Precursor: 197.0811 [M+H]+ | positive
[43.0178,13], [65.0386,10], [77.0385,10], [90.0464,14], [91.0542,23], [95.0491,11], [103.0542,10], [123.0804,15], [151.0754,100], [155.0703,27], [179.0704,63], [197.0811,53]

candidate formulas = C10H12O4 (+1.3 ppm), C8H14F2OS (+2.5 ppm), C7H13FO5 (-4.5 ppm)
formula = C10H12O4
fragments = 179.0704 C10H11O3+, 155.0703 C8H11O3+, 151.0754 C9H11O2+
np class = Polyketides; Phloroglucinols; Acyl phloroglucinols
smiles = COc1cc(O)c(C(C)=O)c(OC)c1
name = Xanthoxylin
instrument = Orbitrap ID-X, MSn scans merged into one pseudo-MS2
collision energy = merged NCE 20/30/40/60
